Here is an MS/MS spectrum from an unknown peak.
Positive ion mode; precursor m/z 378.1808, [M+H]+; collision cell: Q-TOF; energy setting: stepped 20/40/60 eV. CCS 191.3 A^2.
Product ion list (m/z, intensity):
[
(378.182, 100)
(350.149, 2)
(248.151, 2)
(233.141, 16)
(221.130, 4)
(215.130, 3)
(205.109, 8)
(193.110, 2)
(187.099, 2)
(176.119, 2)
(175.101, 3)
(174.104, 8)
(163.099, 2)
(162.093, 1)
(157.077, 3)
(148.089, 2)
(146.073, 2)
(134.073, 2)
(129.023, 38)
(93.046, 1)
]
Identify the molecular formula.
C17H24ClN7O
What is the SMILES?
CNC(=O)c1nc(C)c(C)c(N2CCC(NCc3nn(C)cc3Cl)C2)n1
